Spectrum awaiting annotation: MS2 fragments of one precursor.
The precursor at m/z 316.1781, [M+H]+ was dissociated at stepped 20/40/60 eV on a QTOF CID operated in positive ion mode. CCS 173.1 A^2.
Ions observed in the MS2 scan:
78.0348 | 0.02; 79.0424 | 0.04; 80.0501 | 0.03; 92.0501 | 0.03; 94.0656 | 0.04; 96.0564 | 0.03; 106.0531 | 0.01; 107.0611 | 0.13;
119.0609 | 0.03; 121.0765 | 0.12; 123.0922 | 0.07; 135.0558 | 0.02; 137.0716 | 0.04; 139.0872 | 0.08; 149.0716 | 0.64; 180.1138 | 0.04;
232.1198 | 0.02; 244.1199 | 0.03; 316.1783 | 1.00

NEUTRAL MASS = 315.1695
PRECURSOR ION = C16H22N5O2+
FRAGMENTS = 149.0716 C8H9N2O+, 139.0872 C7H11N2O+, 123.0922 C7H11N2+, 121.0765 C7H9N2+, 107.0611 C6H7N2+
FORMULA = C16H21N5O2
GROUPS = amide, aniline nitrogen, pyridine, pyrazole
SMILES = CN(C)c1ccncc1C(=O)Nc1cnn(CC2CCCO2)c1
